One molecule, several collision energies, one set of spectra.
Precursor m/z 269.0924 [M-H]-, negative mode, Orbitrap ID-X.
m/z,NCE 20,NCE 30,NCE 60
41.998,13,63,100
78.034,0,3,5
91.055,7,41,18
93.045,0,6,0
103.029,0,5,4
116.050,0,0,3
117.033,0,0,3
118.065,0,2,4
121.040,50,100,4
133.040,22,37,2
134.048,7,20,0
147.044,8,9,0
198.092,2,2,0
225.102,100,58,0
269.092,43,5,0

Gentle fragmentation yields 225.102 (C14H13N2O-) as the main ion, while stronger fragmentation makes 41.998 (CNO-) the main ion.
Q: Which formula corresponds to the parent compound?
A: C15H14N2O3
Q: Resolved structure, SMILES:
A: O=C(NC(Cc1ccccc1)C(=O)O)c1cccnc1
Q: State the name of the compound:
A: 3-phenyl-2-[(pyridin-3-yl)formamido]propanoic acid
